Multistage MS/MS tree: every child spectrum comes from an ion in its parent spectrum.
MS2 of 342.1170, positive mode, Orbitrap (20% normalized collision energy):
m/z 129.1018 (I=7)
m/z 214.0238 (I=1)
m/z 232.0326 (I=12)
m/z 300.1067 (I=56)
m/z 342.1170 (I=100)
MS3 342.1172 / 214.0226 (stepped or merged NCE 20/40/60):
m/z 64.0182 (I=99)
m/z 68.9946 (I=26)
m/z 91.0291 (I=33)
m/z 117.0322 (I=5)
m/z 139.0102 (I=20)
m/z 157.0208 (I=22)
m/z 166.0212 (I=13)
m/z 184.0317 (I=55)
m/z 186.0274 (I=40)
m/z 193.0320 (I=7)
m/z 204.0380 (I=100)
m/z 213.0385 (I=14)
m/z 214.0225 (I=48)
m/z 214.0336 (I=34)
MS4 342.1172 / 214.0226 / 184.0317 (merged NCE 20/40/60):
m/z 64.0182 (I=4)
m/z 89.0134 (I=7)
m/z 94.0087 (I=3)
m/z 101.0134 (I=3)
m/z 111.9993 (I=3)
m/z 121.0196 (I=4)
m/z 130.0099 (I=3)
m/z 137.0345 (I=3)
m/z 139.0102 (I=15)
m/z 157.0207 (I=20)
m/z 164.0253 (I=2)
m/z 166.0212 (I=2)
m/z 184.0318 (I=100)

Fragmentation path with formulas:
C14H15F3N5O2+, minus C6H12N2O gives C8H3F3N3O+
Which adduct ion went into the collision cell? [M+H]+
Molecular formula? C14H14F3N5O2
Connectivity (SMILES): CC(=O)N1CCN(C(=O)c2cncc3[nH]c(C(F)(F)F)nc23)CC1
